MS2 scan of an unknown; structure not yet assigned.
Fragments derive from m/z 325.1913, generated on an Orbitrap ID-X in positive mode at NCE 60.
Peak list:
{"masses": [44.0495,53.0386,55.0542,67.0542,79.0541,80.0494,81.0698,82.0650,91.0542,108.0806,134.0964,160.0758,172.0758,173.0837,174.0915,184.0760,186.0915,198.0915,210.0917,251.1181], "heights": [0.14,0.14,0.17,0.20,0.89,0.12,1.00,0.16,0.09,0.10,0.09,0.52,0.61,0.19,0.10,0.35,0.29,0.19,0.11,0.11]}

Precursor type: [M+H]+
Which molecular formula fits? C20H24N2O2
Predicted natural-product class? Alkaloids; Tryptophan alkaloids
Structure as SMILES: C=CC1CN2CCC1CC2C(O)c1ccnc2ccc(OC)cc12
Most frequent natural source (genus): Cinchona
